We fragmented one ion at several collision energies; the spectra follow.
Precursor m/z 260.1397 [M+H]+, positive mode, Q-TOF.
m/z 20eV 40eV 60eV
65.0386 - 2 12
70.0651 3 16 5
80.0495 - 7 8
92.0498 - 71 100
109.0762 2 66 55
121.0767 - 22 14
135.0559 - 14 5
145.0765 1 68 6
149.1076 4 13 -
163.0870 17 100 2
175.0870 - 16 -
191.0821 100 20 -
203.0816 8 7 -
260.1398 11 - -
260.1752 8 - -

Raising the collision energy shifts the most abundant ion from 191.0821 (C10H11N2O2+) to 92.0498 (C6H6N+).
{"fragments": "191.0821 C10H11N2O2+; 175.0870 C10H11N2O+; 163.0870 C9H11N2O+; 149.1076 C9H13N2+; 145.0765 C9H9N2+; 135.0559 C7H7N2O+; 121.0767 C7H9N2+; 109.0762 C6H9N2+", "formula": "C14H17N3O2", "name": "1-cyclopropyl-N-(6-methylpyridin-2-yl)-5-oxopyrrolidine-3-carboxamide", "smiles": "c1(NC(=O)C2CC(=O)N(C3CC3)C2)cccc(C)n1"}
